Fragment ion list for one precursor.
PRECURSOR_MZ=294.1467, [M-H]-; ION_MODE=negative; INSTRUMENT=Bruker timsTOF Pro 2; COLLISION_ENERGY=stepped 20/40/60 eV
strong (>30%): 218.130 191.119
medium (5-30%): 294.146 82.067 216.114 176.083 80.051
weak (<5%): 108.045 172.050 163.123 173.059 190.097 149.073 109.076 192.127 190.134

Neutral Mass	295.1532
Precursor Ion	C14H20N3O4-
Formula	C14H21N3O4
Groups	carboxylic acid, amide, methoxy, pyrrolidine, pyrazole
Smiles	CCCn1cc(C(=O)N2CCCC2(COC)C(=O)O)cn1
